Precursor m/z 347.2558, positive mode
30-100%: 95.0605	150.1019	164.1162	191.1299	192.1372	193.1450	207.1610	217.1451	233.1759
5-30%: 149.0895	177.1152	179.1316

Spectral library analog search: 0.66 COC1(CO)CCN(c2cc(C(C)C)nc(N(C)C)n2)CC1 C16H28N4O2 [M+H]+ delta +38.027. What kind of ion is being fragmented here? [M+H]+. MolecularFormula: C18H30N6O. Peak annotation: 207.1610 C11H19N4+, 191.1299 C10H15N4+, 95.0605 C5H7N2+. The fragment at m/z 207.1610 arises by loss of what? C7H12N2O. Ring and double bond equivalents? 7. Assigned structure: C=CCNC(=O)CN1CCN(c2cc(C(C)C)nc(N(C)C)n2)CC1. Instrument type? Bruker timsTOF Pro 2. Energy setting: 60 eV. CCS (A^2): 196.4.
